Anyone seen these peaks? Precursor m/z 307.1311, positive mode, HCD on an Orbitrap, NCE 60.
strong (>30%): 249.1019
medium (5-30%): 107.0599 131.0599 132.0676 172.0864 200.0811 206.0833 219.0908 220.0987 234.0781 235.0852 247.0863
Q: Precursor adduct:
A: [M]+
Q: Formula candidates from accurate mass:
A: C8H15F2N9O2 (-0.1 ppm), C18H17N3O2 (-1.4 ppm), C13H20F3N3S (-4.4 ppm); 15 CHNOPSFCl formulas within 5 ppm
Q: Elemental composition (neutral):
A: C18H17N3O2
Q: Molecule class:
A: Organoheterocyclic compounds > Benzodiazepines
Q: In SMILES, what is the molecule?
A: c1(C2Nc3ccccc3NC3=C2C(=O)NC3)ccc(OC)cc1
